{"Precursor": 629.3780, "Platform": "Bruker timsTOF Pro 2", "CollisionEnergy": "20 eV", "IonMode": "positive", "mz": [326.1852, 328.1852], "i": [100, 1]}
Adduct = [2M+Na]+
Formula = C17H25N3O2
Precursor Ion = C34H50N6NaO4+
